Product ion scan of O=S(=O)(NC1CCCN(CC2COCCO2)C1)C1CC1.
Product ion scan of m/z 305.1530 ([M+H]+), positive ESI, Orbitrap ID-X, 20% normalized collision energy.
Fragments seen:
184.1331 / 0.15 [C10H18NO2+]; 217.1006 / 0.02 [C9H17N2O2S+]; 305.1529 / 1.00 [C13H25N2O4S+]
